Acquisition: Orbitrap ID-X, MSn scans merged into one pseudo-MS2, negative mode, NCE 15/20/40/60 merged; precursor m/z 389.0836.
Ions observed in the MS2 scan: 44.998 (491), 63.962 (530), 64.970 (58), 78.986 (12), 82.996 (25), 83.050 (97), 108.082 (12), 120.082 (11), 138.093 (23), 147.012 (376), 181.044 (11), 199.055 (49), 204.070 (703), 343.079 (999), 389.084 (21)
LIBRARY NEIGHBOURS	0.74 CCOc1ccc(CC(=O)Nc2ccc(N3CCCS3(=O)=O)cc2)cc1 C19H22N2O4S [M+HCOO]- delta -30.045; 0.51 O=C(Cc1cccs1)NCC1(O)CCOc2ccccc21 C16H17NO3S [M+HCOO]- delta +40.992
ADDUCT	[M+HCOO]-
CANDIDATE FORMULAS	C15H13FN6OS (-0.5 ppm), C13H16N2O9 (-0.5 ppm), C14H20N2O4S2 (-3.1 ppm), C14H17FN2O5S (+3.4 ppm), C11H22Cl2N4O2S (+3.9 ppm); 49 CHNOPSFCl formulas within 5 ppm
FORMULA	C14H20N2O4S2
FRAGMENTS	343.079 C14H19N2O4S2-, 204.070 C8H14NO3S-, 63.962 O2S-
SMILES	O=C(NCc1cccs1)N1CCOC2(CCS(=O)(=O)CC2)C1
